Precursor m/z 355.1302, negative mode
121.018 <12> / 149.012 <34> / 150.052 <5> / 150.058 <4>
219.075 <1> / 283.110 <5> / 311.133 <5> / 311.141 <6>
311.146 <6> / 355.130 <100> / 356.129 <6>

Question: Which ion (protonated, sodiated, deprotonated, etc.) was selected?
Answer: [M-H]-
Question: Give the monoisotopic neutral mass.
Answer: 356.1372
Question: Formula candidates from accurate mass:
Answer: C11H22ClFN6O4 (-0.1 ppm), C19H20N2O5 (+0.7 ppm), C14H23F3N2O3S (-1.9 ppm), C15H27F2O3PS (-3.3 ppm); 84 CHNOPSFCl formulas within 10 ppm
Question: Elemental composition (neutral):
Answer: C19H20N2O5
Question: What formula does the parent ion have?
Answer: C19H19N2O5-
Question: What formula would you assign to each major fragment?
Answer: 311.141 C18H19N2O3-, 283.110 C16H15N2O3-, 150.058 C8H8NO2-, 149.012 C7H3NO3-, 121.018 C6H3NO2-
Question: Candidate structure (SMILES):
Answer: CN(CC(=O)Nc1ccc2c(c1)OCCO2)Cc1cccc(C(=O)O)c1
Question: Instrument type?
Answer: Bruker timsTOF Pro 2
Question: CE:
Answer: stepped 20/40/60 eV
Question: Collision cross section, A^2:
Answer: 198.2
